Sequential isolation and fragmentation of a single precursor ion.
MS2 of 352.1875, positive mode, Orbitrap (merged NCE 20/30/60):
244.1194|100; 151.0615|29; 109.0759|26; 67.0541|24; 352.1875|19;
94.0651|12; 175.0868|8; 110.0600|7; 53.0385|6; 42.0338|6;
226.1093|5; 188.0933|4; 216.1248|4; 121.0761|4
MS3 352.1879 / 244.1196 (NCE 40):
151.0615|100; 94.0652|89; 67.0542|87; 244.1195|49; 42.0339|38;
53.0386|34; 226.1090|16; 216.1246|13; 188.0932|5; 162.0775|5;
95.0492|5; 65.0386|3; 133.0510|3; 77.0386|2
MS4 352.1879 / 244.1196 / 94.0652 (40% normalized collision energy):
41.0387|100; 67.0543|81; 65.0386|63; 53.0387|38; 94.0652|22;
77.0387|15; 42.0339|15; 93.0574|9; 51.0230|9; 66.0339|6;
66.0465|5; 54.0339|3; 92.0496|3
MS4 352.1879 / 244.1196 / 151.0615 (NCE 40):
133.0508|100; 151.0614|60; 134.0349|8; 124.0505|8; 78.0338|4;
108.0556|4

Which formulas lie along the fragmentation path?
C18H22N7O+, minus C6H8N2 gives C12H14N5O+, minus C6H6N4O gives C6H8N+
ADDUCT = [M+H]+
FORMULA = C18H21N7O
SMILES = Cc1ccc(NC(=O)C2CCCN(c3ncnc4c3cnn4C)C2)nc1
